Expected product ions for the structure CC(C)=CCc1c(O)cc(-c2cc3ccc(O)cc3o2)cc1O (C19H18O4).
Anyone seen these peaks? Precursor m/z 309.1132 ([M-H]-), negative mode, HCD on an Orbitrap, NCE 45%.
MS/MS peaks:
{"mass": [109.065,197.060,199.039,212.047,225.055,226.062,240.042,241.050,253.050,254.057,265.050,309.112],
 "h": [22,6,11,8,18,100,6,6,36,66,6,35]}
